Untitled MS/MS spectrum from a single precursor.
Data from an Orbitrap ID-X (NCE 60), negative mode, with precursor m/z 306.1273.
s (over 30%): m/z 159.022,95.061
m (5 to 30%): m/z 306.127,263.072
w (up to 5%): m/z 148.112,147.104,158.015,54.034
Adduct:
[M-H]-
Elemental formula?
C15H21N3O2S
Structural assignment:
n1c(C)c(S(=O)(=O)Nc2ccc(CCCC)cc2)cn1C
Give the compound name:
N-(4-butylphenyl)-1,3-dimethyl-1H-pyrazole-4-sulfonamide
